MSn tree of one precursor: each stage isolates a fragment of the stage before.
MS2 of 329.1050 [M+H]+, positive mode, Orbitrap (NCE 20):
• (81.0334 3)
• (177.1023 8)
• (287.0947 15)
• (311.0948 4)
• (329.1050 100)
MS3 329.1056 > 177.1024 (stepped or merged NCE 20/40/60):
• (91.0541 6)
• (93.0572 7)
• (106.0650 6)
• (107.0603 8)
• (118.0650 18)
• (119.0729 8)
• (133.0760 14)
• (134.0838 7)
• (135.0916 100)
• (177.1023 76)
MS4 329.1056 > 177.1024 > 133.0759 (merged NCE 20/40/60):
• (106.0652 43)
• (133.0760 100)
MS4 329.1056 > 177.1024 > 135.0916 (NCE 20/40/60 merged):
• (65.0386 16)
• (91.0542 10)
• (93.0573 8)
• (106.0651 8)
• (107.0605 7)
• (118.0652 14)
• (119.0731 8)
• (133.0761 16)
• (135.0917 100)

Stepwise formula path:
C18H18ClN2O2+ -(C8H5ClO)-> C10H13N2O+ -(C2H4O)-> C8H9N2+
C18H18ClN2O2+ -(C8H5ClO)-> C10H13N2O+ -(C2H2O)-> C8H11N2+
FORMULA: C18H17ClN2O2
SMILES: CC(=O)N1CCc2ccc(NC(=O)Cc3ccc(Cl)cc3)cc21
